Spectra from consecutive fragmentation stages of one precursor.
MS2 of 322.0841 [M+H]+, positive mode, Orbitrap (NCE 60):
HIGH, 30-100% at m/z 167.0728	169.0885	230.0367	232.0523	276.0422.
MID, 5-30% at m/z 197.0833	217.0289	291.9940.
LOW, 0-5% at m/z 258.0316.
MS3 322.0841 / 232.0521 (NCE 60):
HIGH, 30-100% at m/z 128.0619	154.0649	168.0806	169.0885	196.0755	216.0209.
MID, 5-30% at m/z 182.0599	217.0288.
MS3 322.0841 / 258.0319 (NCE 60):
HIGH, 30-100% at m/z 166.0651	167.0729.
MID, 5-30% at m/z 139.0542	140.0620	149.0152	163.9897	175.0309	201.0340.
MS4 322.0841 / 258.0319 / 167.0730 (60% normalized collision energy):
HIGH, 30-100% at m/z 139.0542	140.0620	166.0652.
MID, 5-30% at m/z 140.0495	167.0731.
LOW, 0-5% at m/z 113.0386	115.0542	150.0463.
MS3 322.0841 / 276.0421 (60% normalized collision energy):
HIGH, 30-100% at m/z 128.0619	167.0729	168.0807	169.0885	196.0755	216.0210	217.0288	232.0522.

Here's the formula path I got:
C16H17ClNO4+, minus C3H6O3 gives C13H11ClNO+
C16H17ClNO4+, minus C2H8O2 gives C14H9ClNO2+, minus C2ClO2 gives C12H9N+
C16H17ClNO4+, minus C2H6O gives C14H11ClNO3+
{"formula": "C16H16ClNO4", "smiles": "CCOC(=O)c1cc(-c2cc(Cl)ccc2C(=O)O)n(C)c1C"}
